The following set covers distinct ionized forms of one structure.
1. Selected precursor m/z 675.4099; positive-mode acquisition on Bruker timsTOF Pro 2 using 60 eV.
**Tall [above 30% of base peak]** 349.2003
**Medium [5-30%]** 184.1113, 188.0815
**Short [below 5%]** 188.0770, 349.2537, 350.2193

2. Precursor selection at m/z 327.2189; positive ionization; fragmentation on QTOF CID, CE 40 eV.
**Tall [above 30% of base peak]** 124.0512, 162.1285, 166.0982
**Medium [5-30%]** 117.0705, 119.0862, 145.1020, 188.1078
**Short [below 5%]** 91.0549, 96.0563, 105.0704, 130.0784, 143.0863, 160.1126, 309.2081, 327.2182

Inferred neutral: 326.2103 from 675.4099 as [2M+Na]+, 326.2116 from 327.2189 as [M+H]+
1. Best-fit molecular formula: C19H26N4O
2. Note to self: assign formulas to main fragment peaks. from the [2M+Na]+ precursor, 349.2003 C19H26N4NaO+, 188.0815 C10H10N3O+
3. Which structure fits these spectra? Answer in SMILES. Cc1cc(NC(=O)N2CCCc3ccccc3CC2)nn1C(C)C
